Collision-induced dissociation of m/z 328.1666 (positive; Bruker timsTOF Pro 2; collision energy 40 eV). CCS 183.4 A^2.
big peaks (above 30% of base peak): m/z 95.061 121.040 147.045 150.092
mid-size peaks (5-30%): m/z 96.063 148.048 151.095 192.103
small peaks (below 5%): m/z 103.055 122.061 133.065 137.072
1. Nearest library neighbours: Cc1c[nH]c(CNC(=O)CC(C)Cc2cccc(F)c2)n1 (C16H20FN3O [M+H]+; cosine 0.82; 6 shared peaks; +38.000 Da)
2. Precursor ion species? [M+H]+
3. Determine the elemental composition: C18H21N3O3
4. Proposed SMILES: CCOc1ccccc1C(CC(=O)Nc1ccncc1)NC(C)=O
